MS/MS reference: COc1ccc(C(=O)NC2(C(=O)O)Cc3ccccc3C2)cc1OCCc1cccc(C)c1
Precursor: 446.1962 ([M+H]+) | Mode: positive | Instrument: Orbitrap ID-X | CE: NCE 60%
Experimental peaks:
67.054: 3
91.054: 7 "C7H7+"
95.049: 4 "C6H7O+"
108.020: 3
117.070: 6 "C9H9+"
119.085: 77 "C9H11+"
123.044: 3 "C7H7O2+"
133.101: 7
141.054: 11
151.039: 100 "C8H7O3+"
269.117: 9 "C17H17O3+"
